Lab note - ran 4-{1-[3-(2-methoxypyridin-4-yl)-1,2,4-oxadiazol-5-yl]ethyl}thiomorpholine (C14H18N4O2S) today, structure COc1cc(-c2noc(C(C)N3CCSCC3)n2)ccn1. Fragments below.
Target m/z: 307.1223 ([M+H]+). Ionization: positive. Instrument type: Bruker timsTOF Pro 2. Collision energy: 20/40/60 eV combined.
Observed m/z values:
mz,intensity,formula
307.123,19,C14H19N4O2S+
178.062,12,C8H8N3O2+
151.051,5,
135.056,30,C7H7N2O+
132.065,6,
130.069,100,C6H12NS+
103.031,11,
102.038,32,C4H8NS+
92.037,2,
76.019,2,C5H2N+
74.006,10,C2H4NS+
